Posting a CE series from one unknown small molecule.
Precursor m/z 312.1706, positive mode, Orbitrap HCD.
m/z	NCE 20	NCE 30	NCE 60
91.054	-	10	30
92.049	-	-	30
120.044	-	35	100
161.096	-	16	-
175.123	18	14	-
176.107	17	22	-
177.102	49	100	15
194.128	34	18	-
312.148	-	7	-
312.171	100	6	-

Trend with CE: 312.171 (C18H22N3O2+) dominant early, 120.044 (C7H6NO+) dominant late.
Adduct: [M+H]+
Formula: C18H21N3O2
Smiles: Cc1ccc(C(=O)NCCCNC(=O)Cc2ccccc2)cn1
Name: 6-Methyl-N-(3-phenylacetylamino-propyl)-nicotinamide
